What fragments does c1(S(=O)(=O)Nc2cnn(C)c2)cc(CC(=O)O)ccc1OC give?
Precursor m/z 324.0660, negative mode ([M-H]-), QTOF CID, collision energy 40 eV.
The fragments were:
Intense, over 30%: 105.0336 [C7H5O-]; 168.9957 [C7H5O3S-]
Moderate, 5 to 30%: 121.0294 [C7H5O2-]; 122.0373; 154.0098; 160.0182 [C4H6N3O2S-]; 248.0484 [C11H10N3O2S-]; 249.0583
Faint, up to 5%: 107.0494 [C7H7O-]; 121.0631; 173.0731; 265.0523
CCS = 175.2
